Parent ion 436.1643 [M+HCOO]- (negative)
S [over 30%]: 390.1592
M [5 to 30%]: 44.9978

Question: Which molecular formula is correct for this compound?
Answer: C20H26ClN3O3
Question: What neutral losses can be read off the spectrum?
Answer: CH2O2 (formic acid from the adduct) to 390.1592
Question: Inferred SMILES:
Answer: CC(C)N1CC(NC(=O)C2CCCN(C(=O)c3ccc(Cl)cc3)C2)CC1=O
Question: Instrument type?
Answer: Orbitrap ID-X
Question: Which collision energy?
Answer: NCE 15%
